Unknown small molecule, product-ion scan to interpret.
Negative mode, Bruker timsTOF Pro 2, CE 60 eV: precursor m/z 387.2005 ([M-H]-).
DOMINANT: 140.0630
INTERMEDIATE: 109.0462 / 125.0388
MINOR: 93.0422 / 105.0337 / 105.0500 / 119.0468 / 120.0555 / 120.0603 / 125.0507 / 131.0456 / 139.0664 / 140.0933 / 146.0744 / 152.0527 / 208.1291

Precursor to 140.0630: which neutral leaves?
C15H18FNO
Assigned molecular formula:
C21H26F2N4O
Anyone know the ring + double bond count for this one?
10
What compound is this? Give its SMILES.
CCc1ncnc(N2CCC(C(C)NC(=O)c3ccc(F)c(C)c3)CC2)c1F
